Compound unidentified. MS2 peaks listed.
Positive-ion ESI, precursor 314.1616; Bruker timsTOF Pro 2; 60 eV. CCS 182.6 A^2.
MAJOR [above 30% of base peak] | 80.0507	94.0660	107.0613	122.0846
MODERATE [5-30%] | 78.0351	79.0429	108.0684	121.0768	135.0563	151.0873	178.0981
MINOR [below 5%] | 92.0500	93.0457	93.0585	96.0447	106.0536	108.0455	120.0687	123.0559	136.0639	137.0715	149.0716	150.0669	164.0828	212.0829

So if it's [M+H]+, the molecule itself is 314.1616 - 1.0073 = 313.1543 Da.
With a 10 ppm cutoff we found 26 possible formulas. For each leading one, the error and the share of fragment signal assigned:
C16H19N5O2 +1.4 ppm, 100%
C13H20FN5O3 -2.2 ppm, 99%
C14H24N3O3P -3.8 ppm, 99%
C11H20ClN9 +4.2 ppm, 100%
C16H19N5O2 and C11H20ClN9 explain the fragments about equally well. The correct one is C16H19N5O2 (+1.4 ppm, RDBE 10).
Fragment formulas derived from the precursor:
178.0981 C9H12N3O+, loss of C7H8N2O
135.0563 C7H7N2O+, loss of C9H13N3O
122.0846 C7H10N2+, loss of C9H10N3O2
121.0768 C7H9N2+, loss of C9H11N3O2
108.0684 C6H8N2+, loss of C10H12N3O2
107.0613 C6H7N2+, loss of C10H13N3O2
80.0507 C5H6N+, loss of C11H14N4O2
79.0429 C5H5N+, loss of C11H15N4O2
78.0351 C5H4N+, loss of C11H16N4O2
Observed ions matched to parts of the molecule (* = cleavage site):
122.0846 *c1ccnc(N(C)C)c1
121.0768 *c1ccnc(N(C)C)c1
80.0507 *c1ccnc(*)c1
79.0429 *c1ccnc(*)c1
Identified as CN(C)c1cc(C(=O)N2CCc3c(ncn(C)c3=O)C2)ccn1 (molecular formula C16H19N5O2).
